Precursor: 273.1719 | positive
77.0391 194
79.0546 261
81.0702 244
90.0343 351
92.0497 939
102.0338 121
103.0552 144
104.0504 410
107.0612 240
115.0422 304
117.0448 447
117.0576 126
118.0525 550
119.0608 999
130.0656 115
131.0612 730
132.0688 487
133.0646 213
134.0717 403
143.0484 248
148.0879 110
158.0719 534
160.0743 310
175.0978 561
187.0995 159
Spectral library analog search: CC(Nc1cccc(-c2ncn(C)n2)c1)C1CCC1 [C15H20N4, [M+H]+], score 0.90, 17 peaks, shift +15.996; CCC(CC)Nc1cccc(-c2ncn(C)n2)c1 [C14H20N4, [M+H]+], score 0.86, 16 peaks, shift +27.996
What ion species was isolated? [M+H]+
What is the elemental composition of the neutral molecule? C15H20N4O
Elemental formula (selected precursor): C15H21N4O+
Determine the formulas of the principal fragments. 175.0978 C9H11N4+, 158.0719 C9H8N3+, 92.0497 C6H6N+
Diagnostic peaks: 77.0391 = phenyl
Suggested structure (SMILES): CC1COCCC1Nc1cccc(-c2ncn(C)n2)c1
Which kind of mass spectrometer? Bruker timsTOF Pro 2
Energy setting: 60 eV
Collision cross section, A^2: 166.0
